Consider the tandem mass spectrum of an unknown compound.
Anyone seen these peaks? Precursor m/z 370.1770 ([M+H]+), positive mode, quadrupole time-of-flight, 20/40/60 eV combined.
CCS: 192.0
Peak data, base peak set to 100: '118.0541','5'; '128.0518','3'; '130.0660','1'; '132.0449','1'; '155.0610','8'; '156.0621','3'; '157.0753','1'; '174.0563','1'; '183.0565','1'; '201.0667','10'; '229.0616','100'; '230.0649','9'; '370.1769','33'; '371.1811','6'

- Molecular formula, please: C20H23N3O4
- Translate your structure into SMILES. C1CC1N(CC1CCOC1)C(=O)c1ccc(-n2ncc(C(=O)O)c2C)cc1
- Molecule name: 1-(4-{cyclopropyl[(oxolan-3-yl)methyl]carbamoyl}phenyl)-5-methyl-1H-pyrazole-4-carboxylic acid
